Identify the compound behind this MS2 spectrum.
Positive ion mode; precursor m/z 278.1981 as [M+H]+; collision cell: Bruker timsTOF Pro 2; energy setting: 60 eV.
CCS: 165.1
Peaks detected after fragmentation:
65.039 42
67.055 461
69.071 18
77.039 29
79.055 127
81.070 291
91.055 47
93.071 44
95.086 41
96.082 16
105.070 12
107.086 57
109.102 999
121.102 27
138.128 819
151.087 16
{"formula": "C14H23N5O", "smiles": "C1CCC2CCNC(C(=O)NCc3cn(C)nn3)C2C1", "name": "N-[(1-methyl-1H-1,2,3-triazol-4-yl)methyl]-decahydroisoquinoline-1-carboxamide"}
